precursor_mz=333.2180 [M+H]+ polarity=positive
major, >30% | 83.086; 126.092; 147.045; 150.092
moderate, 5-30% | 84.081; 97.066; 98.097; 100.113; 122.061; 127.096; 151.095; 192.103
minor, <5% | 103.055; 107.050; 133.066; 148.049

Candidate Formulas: C19H28N2O3 (+2.2 ppm), C18H33ClO3 (-3.3 ppm), C17H25FN6 (-5.3 ppm), C19H28F4 (-6.0 ppm), C24H28O (-9.9 ppm); 19 CHNOPSFCl formulas within 10 ppm
Formula: C19H28N2O3
Fragments: 150.092 C9H12NO+, 147.045 C9H7O2+, 126.092 C7H12NO+, 98.097 C6H12N+, 83.086 C6H11+
Diagnostic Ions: 84.081 = tetrahydropyridinium (piperidine type)
Smiles: C(CC(=O)N1CCC(C)CC1)(NC(C)=O)c1ccccc1OCC
Name: N-[1-(2-ethoxyphenyl)-3-(4-methylpiperidin-1-yl)-3-oxopropyl]acetamide
Instrument: Bruker timsTOF Pro 2
Collision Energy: 40 eV
Ccs: 182.8
